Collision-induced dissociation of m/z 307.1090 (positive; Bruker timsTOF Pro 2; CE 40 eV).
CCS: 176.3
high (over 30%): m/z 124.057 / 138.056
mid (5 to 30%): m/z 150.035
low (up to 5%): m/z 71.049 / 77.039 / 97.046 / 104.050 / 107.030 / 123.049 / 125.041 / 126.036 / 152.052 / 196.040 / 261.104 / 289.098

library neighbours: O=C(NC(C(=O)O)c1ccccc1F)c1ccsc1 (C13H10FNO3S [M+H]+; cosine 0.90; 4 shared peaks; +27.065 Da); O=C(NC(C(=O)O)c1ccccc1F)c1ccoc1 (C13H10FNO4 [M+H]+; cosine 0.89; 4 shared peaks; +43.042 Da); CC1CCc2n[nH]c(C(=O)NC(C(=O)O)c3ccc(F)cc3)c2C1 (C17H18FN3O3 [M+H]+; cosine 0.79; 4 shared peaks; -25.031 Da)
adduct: [M+H]+
candidate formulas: C15H15FN2O4 (+0.5 ppm), C14H20ClFO4 (-5.5 ppm), C11H11FN8O2 (+9.2 ppm); 55 CHNOPSFCl formulas within 10 ppm
formula: C15H15FN2O4
precursor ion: C15H16FN2O4+
fragments: 289.098 C15H14FN2O3+, 150.035 C8H5FNO+, 124.057 C7H7FN+
name: 2-{2-fluoro-4-[5-(propan-2-yl)-1,2-oxazole-3-amido]phenyl}acetic acid
smiles: CC(C)c1cc(C(=O)Nc2ccc(CC(=O)O)c(F)c2)no1
